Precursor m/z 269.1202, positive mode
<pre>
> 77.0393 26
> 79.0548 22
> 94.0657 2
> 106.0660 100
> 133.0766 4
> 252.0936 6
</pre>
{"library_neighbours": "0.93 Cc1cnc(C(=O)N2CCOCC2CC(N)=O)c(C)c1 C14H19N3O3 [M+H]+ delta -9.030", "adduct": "[M+H]+", "formula": "C15H13FN4", "fragments": "252.0936 C15H11FN3+, 106.0660 C7H8N+, 77.0393 C6H5+", "neutral_losses": "H3N (ammonia) to 252.0936", "diagnostic_ions": "77.0393 = phenyl", "name": "8-fluoro-N-[(5-methylpyridin-3-yl)methyl]quinazolin-4-amine", "smiles": "Cc1cncc(CNc2ncnc3c(F)cccc23)c1", "instrument": "Bruker timsTOF Pro 2", "collision_energy": "40 eV", "ccs": "164.4"}
